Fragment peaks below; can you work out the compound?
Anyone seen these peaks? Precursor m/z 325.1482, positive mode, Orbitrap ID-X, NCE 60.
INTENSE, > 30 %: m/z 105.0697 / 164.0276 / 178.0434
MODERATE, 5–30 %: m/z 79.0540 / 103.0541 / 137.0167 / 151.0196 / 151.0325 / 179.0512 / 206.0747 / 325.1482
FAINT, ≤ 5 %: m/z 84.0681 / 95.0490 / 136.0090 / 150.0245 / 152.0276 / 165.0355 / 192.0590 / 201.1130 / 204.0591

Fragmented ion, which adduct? [M+H]+
Molecular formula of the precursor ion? C18H21N4S+
Formula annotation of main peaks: 178.0434 C8H8N3S+; 164.0276 C7H6N3S+; 105.0697 C8H9+
Neutral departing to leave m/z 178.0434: C10H13N
Formula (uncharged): C18H20N4S
Predicted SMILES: c1ccc(CCN2CCN(c3nc4cnccc4s3)CC2)cc1
Name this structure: 1-(2-phenylethyl)-4-{[1,3]thiazolo[4,5-c]pyridin-2-yl}piperazine
